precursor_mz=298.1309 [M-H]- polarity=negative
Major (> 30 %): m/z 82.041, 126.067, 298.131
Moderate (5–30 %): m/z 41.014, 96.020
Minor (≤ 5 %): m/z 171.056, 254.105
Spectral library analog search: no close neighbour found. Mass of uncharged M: 299.1382. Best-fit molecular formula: C15H17N5O2. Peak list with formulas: 171.056 C10H7N2O-, 126.067 C5H8N3O-, 82.041 C3H4N3-. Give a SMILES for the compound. CC(O)Cc1cn(CCc2nc3ccccc3c(=O)[nH]2)nn1. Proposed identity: 2-{2-[4-(2-hydroxypropyl)-1H-1,2,3-triazol-1-yl]ethyl}-3,4-dihydroquinazolin-4-one. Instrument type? Orbitrap ID-X, MSn scans merged into one pseudo-MS2. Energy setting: stepped or merged NCE 20/30/40/60.
